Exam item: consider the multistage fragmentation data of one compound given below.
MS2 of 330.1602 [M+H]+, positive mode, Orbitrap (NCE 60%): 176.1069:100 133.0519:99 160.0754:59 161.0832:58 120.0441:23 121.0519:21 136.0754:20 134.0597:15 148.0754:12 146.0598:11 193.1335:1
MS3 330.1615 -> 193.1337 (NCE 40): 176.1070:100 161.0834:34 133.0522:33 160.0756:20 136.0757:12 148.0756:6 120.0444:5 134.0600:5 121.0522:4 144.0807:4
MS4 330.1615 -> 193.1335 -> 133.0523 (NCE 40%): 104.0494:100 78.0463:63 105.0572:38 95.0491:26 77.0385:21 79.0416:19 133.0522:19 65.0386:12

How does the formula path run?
C18H21FN3O2+ -(C7H4FNO)-> C11H17N2O+ -(C3H10N)-> C8H7NO+
What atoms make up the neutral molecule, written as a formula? C18H20FN3O2
Write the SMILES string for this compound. COc1ccccc1N1CCC(NC(=O)Nc2cccc(F)c2)C1
